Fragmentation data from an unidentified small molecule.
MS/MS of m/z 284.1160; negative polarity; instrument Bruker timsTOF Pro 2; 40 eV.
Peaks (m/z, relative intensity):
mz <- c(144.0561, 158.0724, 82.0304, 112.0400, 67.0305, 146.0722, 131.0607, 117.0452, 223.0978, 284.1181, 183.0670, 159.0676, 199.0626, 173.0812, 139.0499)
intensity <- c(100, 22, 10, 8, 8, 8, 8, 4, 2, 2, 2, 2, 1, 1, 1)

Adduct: [M-H]-
Neutral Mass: 285.1226
Precursor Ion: C14H14N5O2-
Fragments: 158.0724 C9H8N3-; 144.0561 C8H6N3-; 82.0304 C4H4NO-
Formula: C14H15N5O2
Rdbe: 10
Groups: amide; lactam; pyridine; pyrazole
Smiles: c1cnc(-n2cccn2)cc1CNC(=O)C1CCC(=O)N1
Name: 5-oxo-N-{[2-(1H-pyrazol-1-yl)pyridin-4-yl]methyl}pyrrolidine-2-carboxamide
